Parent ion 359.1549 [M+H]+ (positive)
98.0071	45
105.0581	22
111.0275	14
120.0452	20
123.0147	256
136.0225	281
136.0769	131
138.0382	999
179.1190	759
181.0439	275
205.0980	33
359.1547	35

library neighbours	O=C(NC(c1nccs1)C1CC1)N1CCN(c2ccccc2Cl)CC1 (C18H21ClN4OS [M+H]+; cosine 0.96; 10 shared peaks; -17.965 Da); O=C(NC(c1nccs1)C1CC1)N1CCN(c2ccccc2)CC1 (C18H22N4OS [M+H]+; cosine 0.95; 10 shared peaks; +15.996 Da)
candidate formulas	C16H29Cl2FO3 (-0.4 ppm), C18H22N4O2S (+3.6 ppm), C21H24FO2P (-6.1 ppm), C16H32Cl2O2S (-6.7 ppm), C17H21F3N2O3 (-7.8 ppm); 75 CHNOPSFCl formulas within 10 ppm
formula	C18H22N4O2S
smiles	O=C(NC(c1nccs1)C1CC1)N1CCN(c2ccccc2O)CC1
instrument	Bruker timsTOF Pro 2
collision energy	stepped 20/40/60 eV
